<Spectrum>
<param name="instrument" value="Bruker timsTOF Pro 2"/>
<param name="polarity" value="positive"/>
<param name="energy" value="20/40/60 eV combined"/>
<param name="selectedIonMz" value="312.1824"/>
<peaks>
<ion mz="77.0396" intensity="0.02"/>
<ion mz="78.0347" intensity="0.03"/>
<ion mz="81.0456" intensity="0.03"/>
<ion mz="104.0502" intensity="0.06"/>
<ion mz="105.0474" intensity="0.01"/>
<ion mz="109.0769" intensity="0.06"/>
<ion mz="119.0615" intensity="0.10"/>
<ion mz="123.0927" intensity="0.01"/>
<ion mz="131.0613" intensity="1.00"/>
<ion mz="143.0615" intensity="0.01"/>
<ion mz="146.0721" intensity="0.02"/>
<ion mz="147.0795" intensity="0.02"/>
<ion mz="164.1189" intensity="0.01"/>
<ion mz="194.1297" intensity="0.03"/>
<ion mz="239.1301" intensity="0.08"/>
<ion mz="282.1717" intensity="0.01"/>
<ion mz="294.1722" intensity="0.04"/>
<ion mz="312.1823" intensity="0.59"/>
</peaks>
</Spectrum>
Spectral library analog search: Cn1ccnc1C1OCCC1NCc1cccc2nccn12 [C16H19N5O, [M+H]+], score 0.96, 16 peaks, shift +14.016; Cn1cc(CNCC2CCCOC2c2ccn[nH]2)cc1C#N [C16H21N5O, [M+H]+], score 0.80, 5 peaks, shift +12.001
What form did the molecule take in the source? [M+H]+
Empirical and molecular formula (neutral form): C17H21N5O
Annotate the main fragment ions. 294.1722 C17H20N5+; 131.0613 C8H7N2+; 119.0615 C7H7N2+; 109.0769 C6H9N2+; 104.0502 C7H6N+
What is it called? (2S,3S)-2-(1-ethyl-1H-imidazol-2-yl)-N-({imidazo[1,2-a]pyridin-5-yl}methyl)oxolan-3-amine
Resolved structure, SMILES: CCn1ccnc1C1OCCC1NCc1cccc2nccn12
